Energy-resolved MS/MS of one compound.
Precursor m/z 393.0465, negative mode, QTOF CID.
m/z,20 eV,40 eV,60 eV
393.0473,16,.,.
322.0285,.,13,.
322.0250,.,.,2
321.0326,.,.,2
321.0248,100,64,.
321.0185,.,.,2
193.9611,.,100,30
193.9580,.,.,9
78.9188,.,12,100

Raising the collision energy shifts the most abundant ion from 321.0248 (C14H14BrN2O2-) to 78.9188 (Br-).
adduct: [M-H]-
formula: C17H19BrN2O4
smiles: O=C(O)CCN(C(=O)c1cc2cc(Br)ccc2[nH]1)C1CCOCC1
name: 3-[1-(5-bromo-1H-indol-2-yl)-N-(oxan-4-yl)formamido]propanoic acid
